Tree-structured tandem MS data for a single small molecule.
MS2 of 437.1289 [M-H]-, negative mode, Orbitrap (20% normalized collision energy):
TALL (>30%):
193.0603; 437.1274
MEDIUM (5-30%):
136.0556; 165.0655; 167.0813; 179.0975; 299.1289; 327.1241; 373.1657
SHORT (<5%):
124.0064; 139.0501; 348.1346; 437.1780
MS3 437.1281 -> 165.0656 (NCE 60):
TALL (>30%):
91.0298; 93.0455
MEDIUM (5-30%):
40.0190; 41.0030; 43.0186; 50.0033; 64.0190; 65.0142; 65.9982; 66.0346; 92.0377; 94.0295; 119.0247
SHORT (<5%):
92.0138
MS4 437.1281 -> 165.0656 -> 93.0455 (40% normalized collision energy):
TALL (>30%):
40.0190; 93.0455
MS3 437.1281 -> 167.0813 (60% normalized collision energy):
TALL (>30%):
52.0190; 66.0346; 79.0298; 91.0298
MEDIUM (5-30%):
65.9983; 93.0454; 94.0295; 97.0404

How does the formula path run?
C19H22FN4O5S- -(C11H11FN2O3S)-> C8H11N2O2-
1. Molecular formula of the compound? C19H23FN4O5S
2. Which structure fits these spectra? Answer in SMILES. CCOC(=O)C1=CN(CC(=O)N2CCN(c3ccc(F)cc3)CC2)S(=O)(=O)N=C1C
